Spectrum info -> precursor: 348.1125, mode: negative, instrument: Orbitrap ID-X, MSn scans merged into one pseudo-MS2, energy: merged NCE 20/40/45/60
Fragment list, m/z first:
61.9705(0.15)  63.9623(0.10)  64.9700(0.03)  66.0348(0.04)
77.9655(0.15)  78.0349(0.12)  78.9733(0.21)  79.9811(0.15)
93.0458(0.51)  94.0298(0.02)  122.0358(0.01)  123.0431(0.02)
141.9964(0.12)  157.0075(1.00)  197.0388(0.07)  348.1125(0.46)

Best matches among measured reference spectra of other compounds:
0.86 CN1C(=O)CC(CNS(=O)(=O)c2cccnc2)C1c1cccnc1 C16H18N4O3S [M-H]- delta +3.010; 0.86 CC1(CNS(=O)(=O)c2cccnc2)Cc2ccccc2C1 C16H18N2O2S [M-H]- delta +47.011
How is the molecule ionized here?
[M-H]-
What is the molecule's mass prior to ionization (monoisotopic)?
349.1209
Which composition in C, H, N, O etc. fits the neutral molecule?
C15H19N5O3S
Note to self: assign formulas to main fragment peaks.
157.0075 C5H5N2O2S-, 93.0458 C5H5N2-, 78.9733 HNO2S-
Which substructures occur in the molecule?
sulfonamide; pyridine; pyrrolidine
SMILES:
S(=O)(=O)(NC1CCN(c2nccnc2OCC)C1)c1cccnc1
Structure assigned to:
N-[1-(3-ETHOXYPYRAZIN-2-YL)PYRROLIDIN-3-YL]PYRIDINE-3-SULFONAMIDE
